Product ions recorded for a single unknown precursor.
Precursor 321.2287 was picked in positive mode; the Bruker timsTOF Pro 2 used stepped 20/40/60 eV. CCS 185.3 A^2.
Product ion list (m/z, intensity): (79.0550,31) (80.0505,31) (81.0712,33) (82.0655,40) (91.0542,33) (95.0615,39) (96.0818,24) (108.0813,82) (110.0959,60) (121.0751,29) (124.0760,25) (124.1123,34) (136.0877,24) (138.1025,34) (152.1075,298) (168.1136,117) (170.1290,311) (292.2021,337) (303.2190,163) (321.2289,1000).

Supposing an [M+H]+ ion, M works out to 321.2287 - 1.0073 = 320.2214 Da.
13 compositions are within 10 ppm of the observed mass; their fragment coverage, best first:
C17H28N4O2 +0.6 ppm, 98%
C10H25FN10O +5.4 ppm, 95%
C13H24N10 +9.0 ppm, 70%
On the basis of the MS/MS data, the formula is C17H28N4O2 (+0.6 ppm; 6 rings and double bonds).
Fragment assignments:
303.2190 C17H27N4O+, loss of water (H2O)
292.2021 C16H26N3O2+, loss of CH3N
170.1290 C8H16N3O+, loss of C9H13NO
168.1136 C8H14N3O+, loss of C9H15NO
152.1075 C9H14NO+, loss of C8H15N3O
The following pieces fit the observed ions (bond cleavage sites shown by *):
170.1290 *Nc1c(C)nn(CCOC)c1C
168.1136 *Nc1c(C)nn(CCOC)c1C
152.1075 *C(=O)C1CC1C1CCNCC1
On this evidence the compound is (1R,2S)-N-[1-(2-methoxyethyl)-3,5-dimethyl-1H-pyrazol-4-yl]-2-(piperidin-4-yl)cyclopropane-1-carboxamide (C17H28N4O2), SMILES COCCn1nc(C)c(NC(=O)C2CC2C2CCNCC2)c1C.
